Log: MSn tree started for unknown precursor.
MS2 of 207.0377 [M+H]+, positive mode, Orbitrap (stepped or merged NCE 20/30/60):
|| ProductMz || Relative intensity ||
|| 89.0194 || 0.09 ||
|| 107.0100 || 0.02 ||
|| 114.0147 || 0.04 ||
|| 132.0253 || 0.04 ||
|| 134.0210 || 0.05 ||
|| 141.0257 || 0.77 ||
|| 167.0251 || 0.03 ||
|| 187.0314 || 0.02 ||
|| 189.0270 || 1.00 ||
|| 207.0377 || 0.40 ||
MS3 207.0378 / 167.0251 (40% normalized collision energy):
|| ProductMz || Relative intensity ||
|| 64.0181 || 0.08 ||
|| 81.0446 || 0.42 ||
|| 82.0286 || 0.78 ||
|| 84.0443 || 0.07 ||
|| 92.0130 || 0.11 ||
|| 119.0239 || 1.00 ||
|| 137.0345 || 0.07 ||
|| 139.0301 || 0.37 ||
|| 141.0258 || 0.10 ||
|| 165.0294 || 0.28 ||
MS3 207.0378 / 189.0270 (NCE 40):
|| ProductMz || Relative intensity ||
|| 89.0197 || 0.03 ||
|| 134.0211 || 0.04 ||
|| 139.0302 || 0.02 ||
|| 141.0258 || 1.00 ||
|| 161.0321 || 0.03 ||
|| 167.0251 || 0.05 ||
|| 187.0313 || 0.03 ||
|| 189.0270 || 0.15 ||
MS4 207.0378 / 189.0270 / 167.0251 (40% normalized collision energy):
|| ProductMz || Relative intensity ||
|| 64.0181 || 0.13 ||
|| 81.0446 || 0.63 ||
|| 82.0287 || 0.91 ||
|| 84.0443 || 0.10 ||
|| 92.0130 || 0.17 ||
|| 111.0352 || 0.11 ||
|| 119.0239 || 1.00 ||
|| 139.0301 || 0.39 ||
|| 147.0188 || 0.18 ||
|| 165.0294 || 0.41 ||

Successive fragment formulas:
C7H6F3N2O2+, minus F2H2 gives C7H4FN2O2+
C7H6F3N2O2+, minus H2O gives C7H4F3N2O+
{"formula": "C7H5F3N2O2", "name": "2-AMINO-4-(TRIFLUOROMETHYL)NICOTINIC ACID", "smiles": "Nc1nccc(C(F)(F)F)c1C(=O)O"}
